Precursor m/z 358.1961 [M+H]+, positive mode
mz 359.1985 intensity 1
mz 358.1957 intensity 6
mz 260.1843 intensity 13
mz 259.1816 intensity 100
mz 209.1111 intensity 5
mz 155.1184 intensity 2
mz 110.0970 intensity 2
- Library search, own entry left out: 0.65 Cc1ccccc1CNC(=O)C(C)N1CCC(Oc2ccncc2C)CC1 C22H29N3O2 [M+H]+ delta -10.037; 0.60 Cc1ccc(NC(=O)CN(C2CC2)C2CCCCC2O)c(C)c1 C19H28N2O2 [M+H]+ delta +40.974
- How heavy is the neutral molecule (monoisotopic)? 357.1875
- Neutral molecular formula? C20H27N3OS
- Fragment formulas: 259.1816 C16H23N2O+; 209.1111 C11H17N2S+
- Report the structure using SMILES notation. Cc1csc(C2CCCCN2C(C)C(=O)NC(C)c2ccccc2)n1
- Which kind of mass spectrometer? Bruker timsTOF Pro 2
- Which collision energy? 20 eV
